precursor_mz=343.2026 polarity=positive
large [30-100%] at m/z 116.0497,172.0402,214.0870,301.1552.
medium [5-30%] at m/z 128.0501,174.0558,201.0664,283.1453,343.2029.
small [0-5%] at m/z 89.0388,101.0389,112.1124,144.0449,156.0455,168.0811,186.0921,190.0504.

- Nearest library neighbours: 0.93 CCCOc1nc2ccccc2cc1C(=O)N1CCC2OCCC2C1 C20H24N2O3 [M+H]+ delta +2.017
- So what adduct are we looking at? [M+H]+
- Possible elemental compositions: C17H27FN2O4 (-0.5 ppm), C20H26N2O3 (+2.9 ppm), C18H28F2N2S (+3.5 ppm), C11H31N6O2PS (-4.0 ppm), C18H23FN6 (-4.4 ppm); 39 CHNOPSFCl formulas within 10 ppm
- What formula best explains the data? C20H26N2O3
- In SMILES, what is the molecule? CCCOc1nc2ccccc2cc1C(=O)N1CCC(O)C(C)(C)C1
- Instrument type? Bruker timsTOF Pro 2
- CE: 20/40/60 eV combined
- CCS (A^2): 186.0
